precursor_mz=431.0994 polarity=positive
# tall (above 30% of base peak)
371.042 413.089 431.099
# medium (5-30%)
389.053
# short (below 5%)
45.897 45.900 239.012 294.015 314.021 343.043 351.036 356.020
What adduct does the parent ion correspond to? [M+H]+. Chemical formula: C17H17F3N4O4S. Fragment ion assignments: 413.089 C17H16F3N4O3S+, 389.053 C14H12F3N4O4S+, 371.042 C14H10F3N4O3S+. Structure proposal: Cc1[nH]nc(C(F)(F)F)c1Cc1sc2c(c1C(=O)O)c(=O)n(C)c(=O)n2C(C)C. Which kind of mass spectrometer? Orbitrap ID-X. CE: NCE 30.
